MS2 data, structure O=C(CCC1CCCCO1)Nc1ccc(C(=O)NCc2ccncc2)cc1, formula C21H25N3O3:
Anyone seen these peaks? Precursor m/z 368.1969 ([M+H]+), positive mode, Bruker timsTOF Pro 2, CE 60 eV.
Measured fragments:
- big peaks (>30%): 120.045
- mid-size peaks (5-30%): 79.054 81.070 85.028 92.049 95.086 97.065 146.024
